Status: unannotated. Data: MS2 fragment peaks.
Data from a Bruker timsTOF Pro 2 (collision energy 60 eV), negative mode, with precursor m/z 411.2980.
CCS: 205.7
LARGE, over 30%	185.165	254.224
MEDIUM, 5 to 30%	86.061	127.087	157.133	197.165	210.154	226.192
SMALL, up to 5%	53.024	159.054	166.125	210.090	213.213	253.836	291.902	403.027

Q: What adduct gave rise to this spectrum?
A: [M+HCOO]-
Q: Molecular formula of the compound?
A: C20H38N4O2
Q: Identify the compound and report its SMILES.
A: CCCN(CC)CC(C)NC(=O)C1CCCN(C(=O)NC2CCCC2)C1
